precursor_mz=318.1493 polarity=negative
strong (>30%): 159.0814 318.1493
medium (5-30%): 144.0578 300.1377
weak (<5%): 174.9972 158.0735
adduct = [M-H]-
neutral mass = 319.1572
candidate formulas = C13H22F5NO2 (-1.5 ppm), C16H21F4NO (+2.0 ppm), C21H21NO2 (-2.0 ppm), C14H18FN7O (+2.8 ppm), C10H23F2N3O6 (+3.4 ppm); 15 CHNOPSFCl formulas within 5 ppm
formula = C21H21NO2
smiles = Cc1cc(C)c(-c2c(O)c3cccc4c3n(c2=O)CCC4)c(C)c1
instrument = Orbitrap ID-X, MSn scans merged into one pseudo-MS2
collision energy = stepped or merged NCE 20/40/60/75
